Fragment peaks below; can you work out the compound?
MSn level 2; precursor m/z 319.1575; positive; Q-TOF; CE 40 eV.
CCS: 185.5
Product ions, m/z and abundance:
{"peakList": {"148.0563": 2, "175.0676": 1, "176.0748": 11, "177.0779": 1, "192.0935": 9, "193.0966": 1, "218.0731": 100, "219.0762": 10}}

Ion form [M+H]+; neutral M computed as 319.1575 - 1.0073 = 318.1502.
Of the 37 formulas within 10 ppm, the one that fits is C16H19FN4O2 (+3.2 ppm, RDBE 9).
Major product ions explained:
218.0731 C11H9FN3O+, loss of C5H11NO
192.0935 C10H11FN3+, loss of C6H9NO2
176.0748 C10H9FN2+, loss of C6H11N2O2
Conclusion: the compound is CC1(NC(=O)NCc2ccc(-n3ccnc3)c(F)c2)CCOC1, formula C16H19FN4O2.
